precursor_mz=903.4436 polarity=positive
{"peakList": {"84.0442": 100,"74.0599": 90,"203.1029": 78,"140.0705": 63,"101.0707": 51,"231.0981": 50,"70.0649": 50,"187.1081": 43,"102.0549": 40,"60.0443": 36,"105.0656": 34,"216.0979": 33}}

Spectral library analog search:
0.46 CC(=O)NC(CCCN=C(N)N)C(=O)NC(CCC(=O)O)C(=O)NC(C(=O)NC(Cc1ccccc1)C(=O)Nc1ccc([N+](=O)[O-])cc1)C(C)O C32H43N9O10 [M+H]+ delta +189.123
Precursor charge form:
[M+H]+
Formula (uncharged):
C37H62N10O16
Which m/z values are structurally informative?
70.0649 = pyrrolinium (proline/pyrrolidine immonium)
Which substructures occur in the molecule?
carboxylic acid, amide, alcohol, primary amine, pyrrolidine
Best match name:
Rhodopsin Epitope Tag
Give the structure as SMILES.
CC(NC(=O)C1CCCN1C(=O)C(C)NC(=O)C(NC(=O)C(CCC(N)=O)NC(=O)C(CO)NC(=O)C(NC(=O)C(CCC(=O)O)NC(=O)C(N)C(C)O)C(C)O)C(C)C)C(=O)O
Instrument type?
Orbitrap ID-X
CE:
NCE 20/30/60 merged
